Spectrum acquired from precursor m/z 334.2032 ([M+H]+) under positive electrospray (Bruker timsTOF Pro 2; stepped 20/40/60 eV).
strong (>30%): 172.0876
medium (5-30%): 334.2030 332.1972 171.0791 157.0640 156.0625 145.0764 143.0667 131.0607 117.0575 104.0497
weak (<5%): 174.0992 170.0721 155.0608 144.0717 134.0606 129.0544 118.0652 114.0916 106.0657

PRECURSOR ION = C20H24N5+
FORMULA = C20H23N5
GROUPS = primary amine, tertiary amine, benzene ring, pyridine, pyrrolidine, pyrazole
SMILES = Cn1cc(CN2CC(N)C(c3ccccc3)C2)c(-c2ccncc2)n1
